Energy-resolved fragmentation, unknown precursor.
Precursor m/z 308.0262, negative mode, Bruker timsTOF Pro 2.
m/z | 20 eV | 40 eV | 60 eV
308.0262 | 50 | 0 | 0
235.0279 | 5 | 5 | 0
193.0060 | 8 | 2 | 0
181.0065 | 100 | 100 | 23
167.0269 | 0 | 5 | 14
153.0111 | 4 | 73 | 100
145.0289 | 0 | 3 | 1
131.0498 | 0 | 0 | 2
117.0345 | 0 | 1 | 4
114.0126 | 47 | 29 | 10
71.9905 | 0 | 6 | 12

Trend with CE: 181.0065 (C9H6ClO2-) dominant early, 153.0111 (C8H6ClO-) dominant late.
- What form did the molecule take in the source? [M-H]-
- Label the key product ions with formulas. 181.0065 C9H6ClO2-, 167.0269 C9H8ClO-, 153.0111 C8H6ClO-, 114.0126 C3H4N3S-
- Which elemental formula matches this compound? C13H12ClN3O2S
- Structure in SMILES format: Cc1nsc(NC(=O)C2COc3ccc(Cl)cc3C2)n1
